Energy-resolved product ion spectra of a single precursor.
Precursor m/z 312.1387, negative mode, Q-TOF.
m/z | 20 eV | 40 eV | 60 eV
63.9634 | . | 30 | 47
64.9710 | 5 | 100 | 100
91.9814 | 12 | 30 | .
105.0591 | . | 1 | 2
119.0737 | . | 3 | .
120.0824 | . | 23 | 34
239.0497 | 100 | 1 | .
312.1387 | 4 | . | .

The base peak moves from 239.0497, C10H11N2O3S-, at the lowest energy to 64.9710, HO2S-, at the highest.
Question: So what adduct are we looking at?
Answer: [M-H]-
Question: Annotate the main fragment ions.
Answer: 239.0497 C10H11N2O3S-; 120.0824 C8H10N-; 91.9814 CH2NO2S-; 64.9710 HO2S-; 63.9634 O2S-
Question: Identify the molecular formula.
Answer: C14H23N3O3S
Question: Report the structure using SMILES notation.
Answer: CCc1cccc(NC(=O)CNS(=O)(=O)N(CC)CC)c1
